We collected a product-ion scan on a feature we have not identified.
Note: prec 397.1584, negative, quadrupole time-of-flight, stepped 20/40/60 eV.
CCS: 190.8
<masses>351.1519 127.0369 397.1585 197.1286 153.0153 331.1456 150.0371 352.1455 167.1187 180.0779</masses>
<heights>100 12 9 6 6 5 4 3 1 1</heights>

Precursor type [M+HCOO]-; M(neutral) = 397.1584 - 44.9982 = 352.1602 Da.
Filtering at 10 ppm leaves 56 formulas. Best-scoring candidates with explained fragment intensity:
C18H22F2N2O3 +1.0 ppm, 100%
C16H24F4N2S +1.6 ppm, 100%
C16H19F3N6 -6.1 ppm, 100%
Fragment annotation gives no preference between C18H22F2N2O3 and C16H19F3N6; C18H22F2N2O3 is the formula (+1.0 ppm, RDBE 8).
MS2 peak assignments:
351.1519 C18H21F2N2O3-, loss of formic acid from the adduct (CH2O2)
331.1456 C18H20FN2O3-, loss of CH3FO2
197.1286 C10H17N2O2-, loss of C9H6F2O3
153.0153 C8H3F2O-, loss of C11H20N2O4
127.0369 C7H5F2-, loss of C12H18N2O5
The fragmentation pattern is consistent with C1(C2CCN(C(=O)Cc3cccc(F)c3F)CC2)OCCC1C(N)=O, formula C18H22F2N2O3.
